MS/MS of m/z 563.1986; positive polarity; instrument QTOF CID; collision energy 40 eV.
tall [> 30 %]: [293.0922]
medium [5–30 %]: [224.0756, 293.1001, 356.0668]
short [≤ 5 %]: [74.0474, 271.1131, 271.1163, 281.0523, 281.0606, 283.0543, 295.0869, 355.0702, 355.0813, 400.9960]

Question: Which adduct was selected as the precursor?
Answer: [2M+Na]+
Question: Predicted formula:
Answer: C12H18N2O3S
Question: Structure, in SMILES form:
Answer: CCNS(=O)(=O)c1ccc(CC(=O)N(C)C)cc1
